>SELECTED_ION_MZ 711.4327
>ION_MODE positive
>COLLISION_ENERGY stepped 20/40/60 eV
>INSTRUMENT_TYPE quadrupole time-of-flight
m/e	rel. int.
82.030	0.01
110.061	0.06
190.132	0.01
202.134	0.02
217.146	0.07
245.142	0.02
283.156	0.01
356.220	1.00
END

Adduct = [2M+H]+
Formula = C18H25N7O
Fragments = 356.220 C18H26N7O+; 217.146 C12H17N4+; 110.061 C6H8NO+
Smiles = CCn1nnc(C)c1C(=O)N1CC(c2nc(C3CC3)n[nH]2)C(C2CC2)C1
